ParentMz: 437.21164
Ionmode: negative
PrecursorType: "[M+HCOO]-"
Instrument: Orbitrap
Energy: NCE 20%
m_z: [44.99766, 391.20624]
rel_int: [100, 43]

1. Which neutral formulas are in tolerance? C21H32N2O3S (+0.2 ppm), C21H35ClF2S (+4.7 ppm), C17H31F2N4O2P (-4.7 ppm); 31 CHNOPSFCl formulas within 5 ppm
2. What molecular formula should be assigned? C21H32N2O3S
3. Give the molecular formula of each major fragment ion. 391.20624 C21H31N2O3S-
4. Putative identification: N-[1-(4-tert-butylphenyl)cyclopentyl]-2-(1,1-dioxo-1lambda6-thiomorpholin-4-yl)acetamide
5. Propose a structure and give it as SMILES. CC(C)(C)c1ccc(C2(NC(=O)CN3CCS(=O)(=O)CC3)CCCC2)cc1
